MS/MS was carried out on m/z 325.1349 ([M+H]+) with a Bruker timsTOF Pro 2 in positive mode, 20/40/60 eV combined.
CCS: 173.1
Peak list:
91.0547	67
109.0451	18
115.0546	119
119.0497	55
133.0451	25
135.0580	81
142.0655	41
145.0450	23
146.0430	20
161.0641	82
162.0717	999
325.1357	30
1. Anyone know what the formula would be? C19H17FN2O2
2. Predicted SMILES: O=C(NCCc1c[nH]c2cc(F)ccc12)C1COc2ccccc21
